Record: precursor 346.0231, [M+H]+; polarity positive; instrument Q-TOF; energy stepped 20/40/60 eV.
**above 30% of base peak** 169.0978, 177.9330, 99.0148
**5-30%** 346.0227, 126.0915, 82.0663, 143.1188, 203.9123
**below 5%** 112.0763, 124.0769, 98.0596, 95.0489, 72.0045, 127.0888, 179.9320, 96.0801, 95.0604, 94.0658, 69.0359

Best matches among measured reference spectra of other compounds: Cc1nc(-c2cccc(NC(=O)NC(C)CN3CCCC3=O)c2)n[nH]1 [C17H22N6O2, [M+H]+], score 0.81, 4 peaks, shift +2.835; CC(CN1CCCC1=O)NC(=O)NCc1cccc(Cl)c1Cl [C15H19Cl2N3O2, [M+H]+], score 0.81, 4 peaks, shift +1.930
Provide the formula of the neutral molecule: C12H16BrN3O2S
What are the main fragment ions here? 203.9123 C5H3BrNOS+; 177.9330 C4H5BrNS+; 169.0978 C8H13N2O2+; 143.1188 C7H15N2O+; 126.0915 C7H12NO+; 112.0763 C6H10NO+; 99.0148 C4H5NS+; 82.0663 C5H8N+
From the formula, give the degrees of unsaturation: 6
Connectivity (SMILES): CN1CC(CCNC(=O)Nc2cscc2Br)CC1=O
